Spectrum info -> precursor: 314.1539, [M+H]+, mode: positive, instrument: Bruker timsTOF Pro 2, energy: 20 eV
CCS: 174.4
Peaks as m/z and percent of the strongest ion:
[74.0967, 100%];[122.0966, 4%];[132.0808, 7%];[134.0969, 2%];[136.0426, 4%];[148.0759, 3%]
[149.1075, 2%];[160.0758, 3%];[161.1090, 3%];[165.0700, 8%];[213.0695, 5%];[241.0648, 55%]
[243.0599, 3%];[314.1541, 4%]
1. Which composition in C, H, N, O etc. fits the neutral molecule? C14H23N3O3S
2. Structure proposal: CCc1cccc(NC(=O)CNS(=O)(=O)N(CC)CC)c1
